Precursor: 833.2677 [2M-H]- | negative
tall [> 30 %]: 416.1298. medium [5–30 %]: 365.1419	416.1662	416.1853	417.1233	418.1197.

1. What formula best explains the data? C20H23N3O5S
2. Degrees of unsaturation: 11
3. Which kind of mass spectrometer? Bruker timsTOF Pro 2
4. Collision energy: 20 eV
5. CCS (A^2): 271.2
